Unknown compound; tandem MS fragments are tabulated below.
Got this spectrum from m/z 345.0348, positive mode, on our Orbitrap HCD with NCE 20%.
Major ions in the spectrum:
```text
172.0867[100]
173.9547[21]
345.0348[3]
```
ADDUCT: [M+H]+
FORMULA: C15H13BrN4O
RDBE: 11
SMILES: N#Cc1cccc(N2CCC(Oc3ccncc3Br)C2)n1
